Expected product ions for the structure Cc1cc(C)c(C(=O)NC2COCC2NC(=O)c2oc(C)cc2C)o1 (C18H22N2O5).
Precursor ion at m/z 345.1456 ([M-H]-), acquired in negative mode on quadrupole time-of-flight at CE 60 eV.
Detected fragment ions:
mz <- c(93.0346, 95.0504, 79.0191, 84.0072, 95.0630, 82.0300, 187.0891, 127.0505, 132.0450)
intensity <- c(100, 77, 29, 15, 11, 10, 3, 3, 3)
assignment <- c("C6H5O-", "C6H7O-", "C5H3O-", "C3H2NO2-", "C5H7N2-", "C4H4NO-", "C11H11N2O-", "C5H7N2O2-", "C8H6NO-")
CCS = 188.0
